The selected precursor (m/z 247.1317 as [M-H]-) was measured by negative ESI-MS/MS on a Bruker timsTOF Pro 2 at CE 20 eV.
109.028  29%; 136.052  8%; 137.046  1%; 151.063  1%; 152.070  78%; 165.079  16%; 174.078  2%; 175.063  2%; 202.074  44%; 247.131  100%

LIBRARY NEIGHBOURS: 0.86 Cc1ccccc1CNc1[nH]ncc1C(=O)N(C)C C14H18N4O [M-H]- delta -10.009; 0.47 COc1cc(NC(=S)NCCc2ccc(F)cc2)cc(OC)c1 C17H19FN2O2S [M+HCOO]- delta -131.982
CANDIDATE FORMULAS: C11H16N6O (+1.7 ppm), C9H21N4O2P (-5.0 ppm), C10H20N2O5 (+7.1 ppm), C13H22F2S (-8.3 ppm); 12 CHNOPSFCl formulas within 10 ppm
FORMULA: C11H16N6O
FRAGMENTS: 202.074 C9H8N5O-; 165.079 C7H9N4O-; 152.070 C6H8N4O-; 136.052 C6H6N3O-
GROUPS: amide; pyrazole
SMILES: c1cnn(C)c1CNc1[nH]ncc1C(=O)N(C)C
